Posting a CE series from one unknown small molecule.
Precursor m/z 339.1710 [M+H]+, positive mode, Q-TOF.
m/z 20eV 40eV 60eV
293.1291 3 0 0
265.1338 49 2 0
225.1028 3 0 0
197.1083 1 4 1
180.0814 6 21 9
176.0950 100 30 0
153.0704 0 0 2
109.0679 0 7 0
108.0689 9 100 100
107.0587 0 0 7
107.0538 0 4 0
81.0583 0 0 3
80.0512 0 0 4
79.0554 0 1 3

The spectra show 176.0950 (C10H12N2O+) as the strongest signal at low energy, with 108.0689 (C6H8N2+) taking its place at high energy.
Assigned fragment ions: 265.1338 C17H17N2O+, 180.0814 C13H10N+, 176.0950 C10H12N2O+, 108.0689 C6H8N2+
Which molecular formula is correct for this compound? C20H22N2O3
Elucidated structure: c1(C(Nc2ccc(NC(=O)C3CC3)cc2)C(=O)OCC)ccccc1
